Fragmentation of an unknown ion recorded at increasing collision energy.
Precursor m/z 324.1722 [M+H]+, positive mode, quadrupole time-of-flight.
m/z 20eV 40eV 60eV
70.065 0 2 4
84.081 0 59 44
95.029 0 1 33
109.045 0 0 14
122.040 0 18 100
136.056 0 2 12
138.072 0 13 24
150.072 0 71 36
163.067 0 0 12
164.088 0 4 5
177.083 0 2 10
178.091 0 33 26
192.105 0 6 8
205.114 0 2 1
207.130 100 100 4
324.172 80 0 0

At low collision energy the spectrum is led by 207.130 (C12H16FN2+); at high energy, 122.040 (C7H5FN+) takes over.
1. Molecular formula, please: C16H22FN3O3
2. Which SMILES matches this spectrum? CC(NC(=O)C(C)N1CCN(c2ccc(F)cc2)CC1)C(=O)O
